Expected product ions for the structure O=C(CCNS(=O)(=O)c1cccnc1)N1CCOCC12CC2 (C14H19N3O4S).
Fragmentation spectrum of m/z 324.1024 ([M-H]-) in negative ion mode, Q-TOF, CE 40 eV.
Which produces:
69.0351[10]
93.0461[24]
106.0655[4]
112.0753[3]
141.9968[9]
154.0881[29]
157.0078[100]
324.1027[4]
CCS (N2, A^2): 173.6
